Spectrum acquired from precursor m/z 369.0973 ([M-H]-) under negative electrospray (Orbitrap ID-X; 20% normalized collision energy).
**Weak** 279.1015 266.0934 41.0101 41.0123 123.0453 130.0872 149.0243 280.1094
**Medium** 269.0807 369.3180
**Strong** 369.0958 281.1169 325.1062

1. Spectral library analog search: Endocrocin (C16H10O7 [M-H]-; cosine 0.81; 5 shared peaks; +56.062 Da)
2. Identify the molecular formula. C20H18O7
3. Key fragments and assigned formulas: 325.1062 C19H17O5-, 281.1169 C18H17O3-, 279.1015 C18H15O3-
4. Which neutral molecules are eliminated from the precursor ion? CO2 (carbon dioxide) to 325.1062
5. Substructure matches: carboxylic acid, lactone, phenol, benzene ring
6. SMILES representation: CC=C(C)c1c2c(c(C)c(O)c1C(=O)O)OC(=O)c1c(C)cc(O)cc1O2
7. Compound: aspergillusidone A
